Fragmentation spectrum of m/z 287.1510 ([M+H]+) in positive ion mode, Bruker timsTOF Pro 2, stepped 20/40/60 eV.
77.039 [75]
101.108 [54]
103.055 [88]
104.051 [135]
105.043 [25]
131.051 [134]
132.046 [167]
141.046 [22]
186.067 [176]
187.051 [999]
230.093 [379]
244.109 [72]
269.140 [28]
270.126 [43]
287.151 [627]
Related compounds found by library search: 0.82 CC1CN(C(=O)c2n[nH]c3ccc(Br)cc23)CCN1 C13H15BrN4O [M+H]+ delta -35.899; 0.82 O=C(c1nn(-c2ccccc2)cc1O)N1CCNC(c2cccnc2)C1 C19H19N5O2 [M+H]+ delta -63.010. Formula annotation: C15H18N4O2. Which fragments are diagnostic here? 77.039 = phenyl. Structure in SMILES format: CC1CN(C(=O)c2cc(-c3ccccc3O)[nH]n2)CCN1.
